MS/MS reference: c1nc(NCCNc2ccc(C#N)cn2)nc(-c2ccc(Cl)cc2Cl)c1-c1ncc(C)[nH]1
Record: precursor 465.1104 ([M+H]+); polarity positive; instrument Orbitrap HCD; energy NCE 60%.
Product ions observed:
+++ 30-100%: [146.0713 [C8H8N3+]]
++ 5-30%: [119.0603 [C7H7N2+],269.0593 [C14H10ClN4+],283.0754 [C15H12ClN4+],284.0708,310.0866]
+ 0-5%: [120.0556 [C6H6N3+],121.0396,144.0556 [C8H6N3+],242.0484,257.0595,320.0477 [C14H12Cl2N5+]]
